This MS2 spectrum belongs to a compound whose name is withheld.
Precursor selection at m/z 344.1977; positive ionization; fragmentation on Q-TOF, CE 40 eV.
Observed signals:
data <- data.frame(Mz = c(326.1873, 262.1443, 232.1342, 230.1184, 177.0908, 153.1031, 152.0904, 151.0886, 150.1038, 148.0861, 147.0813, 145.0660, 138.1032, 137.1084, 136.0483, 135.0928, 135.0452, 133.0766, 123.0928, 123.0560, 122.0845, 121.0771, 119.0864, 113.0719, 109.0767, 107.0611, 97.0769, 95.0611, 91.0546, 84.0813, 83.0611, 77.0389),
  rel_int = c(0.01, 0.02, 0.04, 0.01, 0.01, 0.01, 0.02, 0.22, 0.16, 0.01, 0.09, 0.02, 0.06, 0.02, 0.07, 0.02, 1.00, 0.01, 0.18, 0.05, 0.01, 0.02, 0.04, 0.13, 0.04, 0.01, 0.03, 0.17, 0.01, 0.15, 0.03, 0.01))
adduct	[M+H]+
neutral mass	343.1896
precursor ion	C19H26N3O3+
fragments	151.0886 C8H11N2O+; 150.1038 C8H12N3+; 135.0452 C8H7O2+; 123.0928 C7H11N2+; 95.0611 C5H7N2+
formula	C19H25N3O3
smiles	CC(CCc1ccc2c(c1)OCO2)NC1CCOC1c1nccn1C
